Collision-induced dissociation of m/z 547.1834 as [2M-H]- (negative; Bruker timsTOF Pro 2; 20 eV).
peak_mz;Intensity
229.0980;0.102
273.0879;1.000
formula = C14H14N2O4
smiles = Cc1ccc2oc(C(=O)N3CCCC3C(=O)O)cc2n1
